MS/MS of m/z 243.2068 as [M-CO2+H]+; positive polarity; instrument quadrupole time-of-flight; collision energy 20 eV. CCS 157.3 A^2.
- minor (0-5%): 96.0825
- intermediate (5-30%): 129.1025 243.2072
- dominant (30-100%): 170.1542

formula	C14H26N2O4
groups	carboxylic acid, amide, tertiary amine, morpholine
name	2-[2-(2,6-dimethylmorpholin-4-yl)-N,3-dimethylbutanamido]acetic acid
smiles	CC1CN(C(C(=O)N(C)CC(=O)O)C(C)C)CC(C)O1
